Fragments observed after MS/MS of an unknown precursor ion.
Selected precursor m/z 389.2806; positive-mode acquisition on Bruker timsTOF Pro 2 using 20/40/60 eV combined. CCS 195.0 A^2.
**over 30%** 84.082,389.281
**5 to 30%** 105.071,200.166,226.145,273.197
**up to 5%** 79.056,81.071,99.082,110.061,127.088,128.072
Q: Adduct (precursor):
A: [M+H]+
Q: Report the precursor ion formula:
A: C23H37N2O3+
Q: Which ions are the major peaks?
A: 273.197 C17H25N2O+, 226.145 C12H20NO3+, 200.166 C11H22NO2+, 105.071 C8H9+, 84.082 C5H10N+
Q: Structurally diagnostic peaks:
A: 84.082 = tetrahydropyridinium (piperidine type)
Q: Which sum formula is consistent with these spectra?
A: C23H36N2O3
Q: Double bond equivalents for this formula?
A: 7
Q: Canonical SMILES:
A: Cc1ccc(C(C)(C)CNC(=O)N2CCC(OCC3CCCCO3)CC2)cc1
